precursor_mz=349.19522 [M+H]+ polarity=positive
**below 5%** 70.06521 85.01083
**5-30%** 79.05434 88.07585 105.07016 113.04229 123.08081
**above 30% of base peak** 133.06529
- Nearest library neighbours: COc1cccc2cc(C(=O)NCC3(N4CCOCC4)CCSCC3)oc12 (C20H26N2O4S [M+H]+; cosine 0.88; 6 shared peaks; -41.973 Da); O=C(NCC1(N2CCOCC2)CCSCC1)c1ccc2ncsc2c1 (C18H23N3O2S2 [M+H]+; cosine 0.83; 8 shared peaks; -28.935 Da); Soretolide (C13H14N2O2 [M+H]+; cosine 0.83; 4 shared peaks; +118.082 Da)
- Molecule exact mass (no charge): 348.1871
- Best-fit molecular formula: C19H28N2O2S
- Connectivity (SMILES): Cc1ccc(C)c(C(=O)NCC2(N3CCOCC3)CCSCC2)c1
- Which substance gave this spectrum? 2,5-dimethyl-N-{[4-(morpholin-4-yl)thian-4-yl]methyl}benzamide
- Instrument: Orbitrap ID-X
- CE: 60% (normalized)
